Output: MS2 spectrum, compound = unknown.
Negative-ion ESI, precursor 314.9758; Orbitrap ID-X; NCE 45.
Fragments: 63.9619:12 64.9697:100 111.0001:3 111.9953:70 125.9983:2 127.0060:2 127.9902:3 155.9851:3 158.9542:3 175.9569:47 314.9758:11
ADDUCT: [M-H]-
NEUTRAL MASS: 315.9840
PRECURSOR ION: C12H9Cl2N2O2S-
FRAGMENTS: 175.9569 C5H3ClNO2S-, 111.9953 C5H3ClN-, 64.9697 HO2S-, 63.9619 O2S-
FORMULA: C12H10Cl2N2O2S
RDBE: 8
GROUPS: sulfonamide, benzene ring, pyridine, aryl chloride
SMILES: O=S(=O)(NCc1ccc(Cl)cc1)c1ccc(Cl)nc1
